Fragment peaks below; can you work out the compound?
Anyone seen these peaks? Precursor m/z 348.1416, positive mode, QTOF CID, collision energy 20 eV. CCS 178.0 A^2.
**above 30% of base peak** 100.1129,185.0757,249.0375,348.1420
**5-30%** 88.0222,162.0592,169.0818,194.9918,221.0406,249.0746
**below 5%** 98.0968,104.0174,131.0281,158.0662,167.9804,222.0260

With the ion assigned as [M+H]+, the free molecule has mass 348.1416 - 1.0073 = 347.1343.
Formula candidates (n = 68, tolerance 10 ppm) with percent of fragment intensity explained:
C12H19F2N7OS +1.0 ppm, 93%
C14H25N3O3S2 +1.7 ppm, 93%
C13H27ClFNO4S +2.8 ppm, 90%
C12H27FNO5PS +3.4 ppm, 93%
Coverage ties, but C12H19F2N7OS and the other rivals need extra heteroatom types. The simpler C14H25N3O3S2 is right (+1.7 ppm; RDBE 4).
My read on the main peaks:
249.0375 C8H13N2O3S2+, loss of C6H13N
221.0406 C7H13N2O2S2+, loss of C7H13NO
185.0757 C8H13N2OS+, loss of C6H13NO2S
162.0592 C6H12NO2S+, loss of C8H14N2OS
158.0662 C7H12NOS+, loss of C7H14N2O2S
131.0281 C4H7N2OS+, loss of C10H19NO2S
104.0174 C3H6NOS+, loss of C11H20N2O2S
100.1129 C6H14N+, loss of C8H12N2O3S2
88.0222 C3H6NS+, loss of C11H20N2O3S
Possible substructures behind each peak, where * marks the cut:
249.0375 *S(=O)(=O)N1CSCC1C(=O)NCC1CC1
221.0406 *SCN(*)S(=O)(=O)N1CCCCCC1
185.0757 *N1CSCC1C(=O)NCC1CC1
162.0592 *S(=O)(=O)N1CCCCCC1
These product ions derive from O=C(NCC1CC1)C1CSCN1S(=O)(=O)N1CCCCCC1, molecular formula C14H25N3O3S2.
